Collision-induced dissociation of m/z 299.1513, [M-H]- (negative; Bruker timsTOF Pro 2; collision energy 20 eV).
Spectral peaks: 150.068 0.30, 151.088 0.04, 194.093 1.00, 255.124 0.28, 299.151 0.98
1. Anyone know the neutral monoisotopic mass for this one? 300.1586
2. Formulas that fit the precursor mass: C16H20N4O2 (-0.2 ppm), C13H24ClF3N2 (+1.9 ppm), C8H24N6O4S (+2.0 ppm), C11H26FN2O4P (-9.5 ppm); 27 CHNOPSFCl formulas within 10 ppm
3. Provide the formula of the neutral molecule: C16H20N4O2
4. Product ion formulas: 255.124 C14H15N4O-; 194.093 C9H12N3O2-; 150.068 C7H8N3O-
5. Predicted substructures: amide, pyridine, pyrazole
6. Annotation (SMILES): O=C(NCCc1cccnc1)c1n[nH]c2c1CC(C)OC2C
